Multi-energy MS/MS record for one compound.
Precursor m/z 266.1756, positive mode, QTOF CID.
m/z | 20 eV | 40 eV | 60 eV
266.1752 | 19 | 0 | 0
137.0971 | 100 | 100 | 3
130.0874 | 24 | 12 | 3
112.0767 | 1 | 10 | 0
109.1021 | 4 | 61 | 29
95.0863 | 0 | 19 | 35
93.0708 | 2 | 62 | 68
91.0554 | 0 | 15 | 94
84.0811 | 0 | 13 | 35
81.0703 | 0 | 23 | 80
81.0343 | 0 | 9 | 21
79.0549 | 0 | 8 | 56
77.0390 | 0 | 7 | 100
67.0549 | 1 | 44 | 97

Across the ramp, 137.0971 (C9H13O+) is the base peak at the low end and 77.0390 (C6H5+) at the high end.
1. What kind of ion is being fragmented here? [M+H]+
2. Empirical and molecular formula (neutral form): C15H23NO3
3. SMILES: C1C(C(=O)O)CCCN1C(=O)C=C1CCC(C)CC1
4. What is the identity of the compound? 1-[2-(4-methylcyclohexylidene)acetyl]piperidine-3-carboxylic acid
